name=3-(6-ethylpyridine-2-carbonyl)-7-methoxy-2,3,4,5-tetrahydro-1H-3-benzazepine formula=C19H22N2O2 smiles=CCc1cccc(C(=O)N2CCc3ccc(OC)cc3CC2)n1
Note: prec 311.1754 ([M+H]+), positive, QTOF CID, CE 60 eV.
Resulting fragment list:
79.055 100 = C6H7+, 77.039 82 = C6H5+, 106.066 67 = C7H8N+, 91.055 5 = C7H7+, 128.062 3 = C10H8+
